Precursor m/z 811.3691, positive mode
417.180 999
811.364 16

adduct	[2M+Na]+
formula	C23H26N2O4
instrument	Bruker timsTOF Pro 2
collision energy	20 eV
ccs	280.1
